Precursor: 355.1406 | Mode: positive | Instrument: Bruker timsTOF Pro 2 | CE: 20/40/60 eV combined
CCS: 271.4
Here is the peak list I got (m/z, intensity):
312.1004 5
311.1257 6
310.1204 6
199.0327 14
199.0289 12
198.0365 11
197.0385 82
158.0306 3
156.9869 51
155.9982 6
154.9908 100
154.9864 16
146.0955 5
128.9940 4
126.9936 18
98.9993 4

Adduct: [M+H]+
Formula: C17H23ClN2O4
Smiles: COCC1(C(N)=O)CCCN1C(=O)c1ccc(OC(C)C)cc1Cl
Name: 1-[2-chloro-4-(propan-2-yloxy)benzoyl]-2-(methoxymethyl)pyrrolidine-2-carboxamide
